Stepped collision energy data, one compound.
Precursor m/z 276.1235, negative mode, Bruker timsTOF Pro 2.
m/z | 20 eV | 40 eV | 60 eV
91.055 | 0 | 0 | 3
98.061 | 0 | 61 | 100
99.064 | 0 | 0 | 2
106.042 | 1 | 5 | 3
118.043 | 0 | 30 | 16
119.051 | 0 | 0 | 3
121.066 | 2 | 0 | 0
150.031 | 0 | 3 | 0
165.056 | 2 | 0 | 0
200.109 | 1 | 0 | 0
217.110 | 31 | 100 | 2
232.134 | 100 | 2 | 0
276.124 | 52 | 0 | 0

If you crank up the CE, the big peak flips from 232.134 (C14H18NO2-) to 98.061 (C5H8NO-).
{"adduct": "[M-H]-", "fragments": "232.134 C14H18NO2-; 217.110 C13H15NO2-; 118.043 C8H6O-; 98.061 C5H8NO-", "formula": "C15H19NO4", "smiles": "C1CC1(C)C(=O)NCCc1ccc(C(=O)O)cc1OC"}
